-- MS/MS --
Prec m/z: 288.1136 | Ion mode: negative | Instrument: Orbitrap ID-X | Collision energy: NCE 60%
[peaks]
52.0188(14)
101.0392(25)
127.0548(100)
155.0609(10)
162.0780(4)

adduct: [M-H]-
candidate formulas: C9H21ClFN3O4 (+1.4 ppm), C18H15N3O (-2.2 ppm), C7H17F2N5O5 (+3.8 ppm); 13 CHNOPSFCl formulas within 5 ppm
formula: C18H15N3O
precursor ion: C18H14N3O-
smiles: c1ccccc1-c1cc(C(=O)NCc2ccccc2)cnn1
